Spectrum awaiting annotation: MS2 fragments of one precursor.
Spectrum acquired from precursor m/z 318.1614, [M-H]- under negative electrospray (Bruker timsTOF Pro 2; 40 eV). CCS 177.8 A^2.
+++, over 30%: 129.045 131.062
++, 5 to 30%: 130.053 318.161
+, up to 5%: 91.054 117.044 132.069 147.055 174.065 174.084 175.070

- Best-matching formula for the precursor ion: C20H20N3O-
- Label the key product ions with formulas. 132.069 C8H8N2-, 131.062 C8H7N2-, 130.053 C8H6N2-, 129.045 C8H5N2-
- Chemical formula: C20H21N3O
- Compute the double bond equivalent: 12
- Functional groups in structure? amide, benzene ring, pyridine
- Any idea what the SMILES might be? CC1(NC(=O)Cc2c[nH]c3ncccc23)CCCc2ccccc21
